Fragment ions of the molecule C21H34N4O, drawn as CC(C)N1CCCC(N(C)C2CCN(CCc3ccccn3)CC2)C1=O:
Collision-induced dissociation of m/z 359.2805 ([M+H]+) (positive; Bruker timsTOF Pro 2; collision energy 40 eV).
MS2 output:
#m/z	int %
96.0810	56
106.0654	48
117.0574	5
118.0657	4
135.0919	4
146.0969	37
189.1392	100
223.1805	30
Collision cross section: 182.9
